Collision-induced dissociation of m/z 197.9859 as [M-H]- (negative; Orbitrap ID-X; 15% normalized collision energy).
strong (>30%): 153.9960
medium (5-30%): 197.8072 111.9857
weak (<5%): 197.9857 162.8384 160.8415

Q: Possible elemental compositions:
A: C5H7F2NOS2 (-2.7 ppm), C10H2ClN3 (-2.8 ppm), C8H6FNS2 (+3.1 ppm), C7H5NO4S (-3.8 ppm)
Q: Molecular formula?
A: C7H5NO4S
Q: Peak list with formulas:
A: 153.9960 C6H4NO2S-, 111.9857 C4H2NOS-
